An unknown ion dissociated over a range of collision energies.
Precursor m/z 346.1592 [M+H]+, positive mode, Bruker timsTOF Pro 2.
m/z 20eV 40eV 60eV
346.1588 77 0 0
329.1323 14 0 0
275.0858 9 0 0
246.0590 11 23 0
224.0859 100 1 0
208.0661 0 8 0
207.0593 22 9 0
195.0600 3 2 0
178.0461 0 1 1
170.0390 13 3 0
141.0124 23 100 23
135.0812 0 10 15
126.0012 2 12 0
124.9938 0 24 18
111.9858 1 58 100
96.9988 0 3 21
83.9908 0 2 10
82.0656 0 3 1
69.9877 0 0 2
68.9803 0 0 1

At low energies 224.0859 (C10H14N3OS+) dominates the spectrum; 111.9858 (C4H2NOS+) does so at high energies.
{"fragments": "329.1323 C18H21N2O2S+; 224.0859 C10H14N3OS+; 207.0593 C10H11N2OS+; 170.0390 C6H8N3OS+; 141.0124 C5H5N2OS+; 135.0812 C9H11O+; 126.0012 C5H4NOS+; 124.9938 C5H3NOS+", "formula": "C18H23N3O2S", "smiles": "Cc1cccc(C)c1OC1CCN(C(=O)c2csc(CN)n2)CC1"}
